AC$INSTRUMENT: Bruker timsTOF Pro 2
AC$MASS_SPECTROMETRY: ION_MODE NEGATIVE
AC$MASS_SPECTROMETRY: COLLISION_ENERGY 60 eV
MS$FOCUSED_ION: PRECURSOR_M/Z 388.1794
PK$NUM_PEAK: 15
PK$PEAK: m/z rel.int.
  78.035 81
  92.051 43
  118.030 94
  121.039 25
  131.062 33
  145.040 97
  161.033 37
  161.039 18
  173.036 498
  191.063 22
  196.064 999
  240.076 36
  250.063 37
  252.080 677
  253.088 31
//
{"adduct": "[M-H]-", "formula": "C22H23N5O2", "smiles": "Cc1n[nH]c(C)c1C1CCCN1C(=O)c1cccc(NC(=O)c2cccnc2)c1"}
